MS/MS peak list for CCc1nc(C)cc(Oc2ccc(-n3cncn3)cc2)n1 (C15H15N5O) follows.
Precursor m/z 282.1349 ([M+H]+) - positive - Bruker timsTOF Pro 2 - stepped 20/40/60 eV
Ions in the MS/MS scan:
# MAJOR, >30%
282.136 [C15H16N5O+] 199.099
# MODERATE, 5-30%
90.034 [C6H4N+] 171.068 144.056 [C8H6N3+] 117.045 [C7H5N2+]
# MINOR, <5%
89.039 116.050 157.065 172.087 121.076 [C7H9N2+] 84.045
